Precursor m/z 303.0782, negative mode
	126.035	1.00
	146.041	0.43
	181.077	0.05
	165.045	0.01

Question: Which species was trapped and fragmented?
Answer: [M-H]-
Question: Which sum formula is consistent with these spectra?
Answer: C15H13FN2O4
Question: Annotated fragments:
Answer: 181.077 C12H9N2-; 146.041 C9H5FN-; 126.035 C9H4N-
Question: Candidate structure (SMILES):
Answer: O=C(O)C1COCCN1C(=O)c1cc(F)cc2cccnc12
Question: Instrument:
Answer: Bruker timsTOF Pro 2
Question: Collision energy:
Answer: 60 eV
Question: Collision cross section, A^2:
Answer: 169.8
